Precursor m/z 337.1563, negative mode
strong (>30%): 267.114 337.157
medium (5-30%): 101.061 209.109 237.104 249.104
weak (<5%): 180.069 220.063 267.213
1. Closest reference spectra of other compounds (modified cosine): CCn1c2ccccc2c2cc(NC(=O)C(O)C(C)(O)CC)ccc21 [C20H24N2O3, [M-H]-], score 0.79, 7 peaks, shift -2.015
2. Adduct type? [M-H]-
3. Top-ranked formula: C20H22N2O3
4. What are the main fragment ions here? 267.114 C16H15N2O2-, 249.104 C16H13N2O-, 237.104 C15H13N2O-, 209.109 C14H13N2-, 101.061 C5H9O2-
5. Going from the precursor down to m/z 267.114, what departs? C4H6O
6. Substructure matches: amide, alcohol, benzene ring, indole
7. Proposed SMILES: CCn1c2ccccc2c2cc(NC(=O)C(O)C3(O)CCC3)ccc21
8. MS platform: Bruker timsTOF Pro 2
9. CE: 20 eV
10. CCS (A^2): 188.9
